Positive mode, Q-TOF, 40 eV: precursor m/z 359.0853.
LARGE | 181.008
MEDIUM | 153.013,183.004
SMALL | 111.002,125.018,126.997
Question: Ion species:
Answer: [M+H]+
Question: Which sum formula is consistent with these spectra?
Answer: C21H14N2O2S
Question: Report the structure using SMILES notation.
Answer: c1cccc2c1C1c3ccccc3C2C2C(=O)N(c3nccs3)C(=O)C12
